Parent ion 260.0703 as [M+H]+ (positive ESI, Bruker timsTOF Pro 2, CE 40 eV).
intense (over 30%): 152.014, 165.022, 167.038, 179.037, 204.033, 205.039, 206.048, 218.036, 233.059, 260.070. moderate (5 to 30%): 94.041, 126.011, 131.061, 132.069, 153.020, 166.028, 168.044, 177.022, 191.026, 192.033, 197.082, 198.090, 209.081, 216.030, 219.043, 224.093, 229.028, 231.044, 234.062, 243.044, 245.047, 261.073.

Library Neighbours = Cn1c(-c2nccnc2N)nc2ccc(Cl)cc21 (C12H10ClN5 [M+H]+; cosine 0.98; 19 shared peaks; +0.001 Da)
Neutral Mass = 259.0625
Formula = C12H10ClN5
Fragments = 167.038 C8H8ClN2+, 165.022 C8H6ClN2+, 152.014 C7H5ClN2+
Smiles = c1(Cl)ccc2c(c1)nc(-c1nccnc1N)n2C
Name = 3-(5-chloro-1-methyl-1H-1,3-benzodiazol-2-yl)pyrazin-2-amine
